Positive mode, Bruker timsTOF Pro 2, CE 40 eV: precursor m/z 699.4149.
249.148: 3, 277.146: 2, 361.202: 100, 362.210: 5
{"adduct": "[2M+Na]+", "formula": "C17H27FN4O2", "fragments": "361.202 C17H27FN4NaO2+", "smiles": "CN(CC1CC(F)CN1Cc1cnn(C)c1)C(=O)C1(O)CCCC1"}
